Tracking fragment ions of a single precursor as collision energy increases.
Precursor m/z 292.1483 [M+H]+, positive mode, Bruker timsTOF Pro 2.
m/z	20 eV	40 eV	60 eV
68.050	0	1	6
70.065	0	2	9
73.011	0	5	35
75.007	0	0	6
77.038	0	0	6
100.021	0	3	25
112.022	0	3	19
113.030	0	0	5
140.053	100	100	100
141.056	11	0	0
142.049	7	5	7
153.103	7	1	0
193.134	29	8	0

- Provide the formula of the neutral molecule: C15H21N3OS
- Connectivity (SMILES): Cc1csc(C(C)(C)NCc2noc3c2CCCC3)n1
